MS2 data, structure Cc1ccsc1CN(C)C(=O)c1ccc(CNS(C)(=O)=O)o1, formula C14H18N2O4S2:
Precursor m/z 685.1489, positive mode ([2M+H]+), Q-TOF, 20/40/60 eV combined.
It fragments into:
245.059 100 C9H13N2O4S+
79.056 7
149.121 7
CCS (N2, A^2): 232.4
